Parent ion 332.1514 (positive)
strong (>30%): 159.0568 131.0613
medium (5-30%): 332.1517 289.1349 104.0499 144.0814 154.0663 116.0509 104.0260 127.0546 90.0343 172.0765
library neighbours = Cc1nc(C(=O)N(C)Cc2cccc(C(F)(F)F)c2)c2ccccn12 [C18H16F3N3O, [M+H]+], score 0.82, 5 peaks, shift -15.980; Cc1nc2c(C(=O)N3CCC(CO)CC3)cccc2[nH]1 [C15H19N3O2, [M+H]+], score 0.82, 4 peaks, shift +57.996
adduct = [M+H]+
formula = C19H17N5O
precursor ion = C19H18N5O+
groups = amide, benzene ring
smiles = Cc1nnnn1-c1ccc(C(=O)N2CC3(CC3)c3ccccc32)cc1
instrument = Bruker timsTOF Pro 2
collision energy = 20/40/60 eV combined
